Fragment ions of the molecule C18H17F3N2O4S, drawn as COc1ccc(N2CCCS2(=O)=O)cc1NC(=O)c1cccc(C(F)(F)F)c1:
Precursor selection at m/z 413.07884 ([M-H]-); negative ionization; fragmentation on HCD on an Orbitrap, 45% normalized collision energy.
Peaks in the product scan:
321.08432: 100%, 306.06094: 46%, 307.06882: 22%, 161.03477: 19%, 63.96183: 12%
333.08469: 12%, 334.09247: 8%, 145.02623: 4%, 277.05820: 4%, 413.07758: 3%
289.05835: 3%, 90.98521: 3%
